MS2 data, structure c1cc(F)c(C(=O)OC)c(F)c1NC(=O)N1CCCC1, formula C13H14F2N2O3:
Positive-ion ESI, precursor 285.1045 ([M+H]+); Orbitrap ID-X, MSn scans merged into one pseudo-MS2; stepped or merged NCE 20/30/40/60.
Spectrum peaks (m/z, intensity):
285.105 240 C13H15F2N2O3+
271.089 402 C12H13F2N2O3+
253.078 999 C12H11F2N2O2+
211.031 550 C9H5F2N2O2+
182.005 779 C8H2F2NO2+
144.025 245 C6H4F2NO+
126.015 186 C6H2F2N+
124.019 240
98.060 226 C5H8NO+
72.081 240 C4H10N+
56.013 150 C2H2NO+
55.054 286 C4H7+
